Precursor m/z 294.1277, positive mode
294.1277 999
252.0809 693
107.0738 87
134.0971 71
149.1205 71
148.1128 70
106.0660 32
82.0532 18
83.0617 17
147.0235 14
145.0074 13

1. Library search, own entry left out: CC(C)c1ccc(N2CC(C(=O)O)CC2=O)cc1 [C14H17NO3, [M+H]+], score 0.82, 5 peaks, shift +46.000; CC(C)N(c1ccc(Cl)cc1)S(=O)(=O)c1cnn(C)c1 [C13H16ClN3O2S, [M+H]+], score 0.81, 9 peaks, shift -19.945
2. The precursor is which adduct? [M+H]+
3. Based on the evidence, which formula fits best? C14H19N3O2S
4. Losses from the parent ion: C3H6 (propene) to 252.0809
5. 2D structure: Cc1ccccc1N(C(C)C)S(=O)(=O)c1cnn(C)c1
6. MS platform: Bruker timsTOF Pro 2
7. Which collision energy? 20 eV
